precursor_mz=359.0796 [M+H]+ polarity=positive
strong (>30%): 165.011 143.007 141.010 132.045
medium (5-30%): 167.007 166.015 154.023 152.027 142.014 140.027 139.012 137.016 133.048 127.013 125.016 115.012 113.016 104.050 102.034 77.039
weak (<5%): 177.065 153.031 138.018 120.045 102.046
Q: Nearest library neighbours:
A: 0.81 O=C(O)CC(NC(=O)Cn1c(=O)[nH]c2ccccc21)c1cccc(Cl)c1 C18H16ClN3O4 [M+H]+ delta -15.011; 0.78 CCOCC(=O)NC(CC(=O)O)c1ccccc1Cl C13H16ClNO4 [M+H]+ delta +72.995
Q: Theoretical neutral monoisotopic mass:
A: 358.0720
Q: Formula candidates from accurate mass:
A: C15H18O8S (+0.2 ppm), C8H19Cl2F3N6S (+0.6 ppm), C18H15ClN2O4 (+0.8 ppm), C17H20Cl2O4 (-4.3 ppm), C14H19ClN4OS2 (+9.6 ppm); 137 CHNOPSFCl formulas within 10 ppm
Q: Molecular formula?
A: C18H15ClN2O4
Q: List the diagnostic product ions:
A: 125.016 = chlorobenzyl; 77.039 = phenyl
Q: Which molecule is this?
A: 3-(2-chlorophenyl)-3-[2-(4-cyanophenoxy)acetamido]propanoic acid
Q: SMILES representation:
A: N#Cc1ccc(OCC(=O)NC(CC(=O)O)c2ccccc2Cl)cc1
Q: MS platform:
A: Bruker timsTOF Pro 2
Q: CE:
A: 40 eV
Q: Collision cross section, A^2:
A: 182.6
